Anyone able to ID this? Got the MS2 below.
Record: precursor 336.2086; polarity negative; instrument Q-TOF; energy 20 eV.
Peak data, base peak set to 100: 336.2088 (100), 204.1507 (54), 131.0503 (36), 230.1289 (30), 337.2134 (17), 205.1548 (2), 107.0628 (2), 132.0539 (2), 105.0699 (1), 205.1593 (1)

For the [M-H]- case the neutral comes to 336.2086 + 1.0073 = 337.2159 Da.
Formula: C21H27N3O, +1.4 ppm, RDBE 10 (one of 18 candidates at 10 ppm).
Reading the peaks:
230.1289 C13H16N3O-, loss of C8H10
204.1507 C12H18N3-, loss of C9H8O
131.0503 C9H7O-, loss of C12H19N3
Rough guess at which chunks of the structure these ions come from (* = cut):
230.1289 *C(=O)Nc1ccccc1NC1CCN(C)CC1
204.1507 *Nc1ccccc1NC1CCN(C)CC1
131.0503 *C(=O)Cc1ccc(C)cc1
The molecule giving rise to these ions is Cc1ccc(CC(=O)Nc2ccccc2NC2CCN(C)CC2)cc1 (C21H27N3O).
